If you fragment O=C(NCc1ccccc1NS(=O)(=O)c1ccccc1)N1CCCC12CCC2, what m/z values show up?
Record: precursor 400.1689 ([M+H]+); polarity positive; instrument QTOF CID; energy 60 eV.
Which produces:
{"mass_to_charge": [67.055,77.039,91.055,93.070,95.086,96.081,110.097,112.113,138.092,167.074,180.082,182.097], "rel": [8,11,9,25,100,16,18,8,16,65,51,35]}
